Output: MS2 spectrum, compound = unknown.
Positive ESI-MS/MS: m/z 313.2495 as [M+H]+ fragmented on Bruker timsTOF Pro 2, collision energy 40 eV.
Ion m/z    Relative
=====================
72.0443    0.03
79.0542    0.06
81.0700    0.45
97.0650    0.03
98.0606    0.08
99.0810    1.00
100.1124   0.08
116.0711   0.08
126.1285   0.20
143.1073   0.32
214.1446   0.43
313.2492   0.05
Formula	C17H32N2O3
Smiles	CC1CCN(CCNC(=O)C(C)OCC2CCCCO2)CC1
